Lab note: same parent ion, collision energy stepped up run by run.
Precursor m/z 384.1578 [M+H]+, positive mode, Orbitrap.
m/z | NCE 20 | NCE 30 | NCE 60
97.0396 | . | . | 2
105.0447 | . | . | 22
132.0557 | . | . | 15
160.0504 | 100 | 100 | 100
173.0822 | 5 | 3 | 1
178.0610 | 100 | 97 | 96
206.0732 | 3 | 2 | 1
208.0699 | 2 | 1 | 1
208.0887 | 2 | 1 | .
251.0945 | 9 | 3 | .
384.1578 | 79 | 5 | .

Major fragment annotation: 160.0504 C8H6N3O+, 132.0557 C7H6N3+, 105.0447 C6H5N2+. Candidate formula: C20H22ClN5O. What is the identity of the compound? N-{[1-(5-chloro-2-methylphenyl)pyrrolidin-3-yl]methyl}-2-methylpyrazolo[1,5-a]pyrimidine-3-carboxamide. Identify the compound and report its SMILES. Cc1ccc(Cl)cc1N1CCC(CNC(=O)c2c(C)nn3cccnc23)C1.
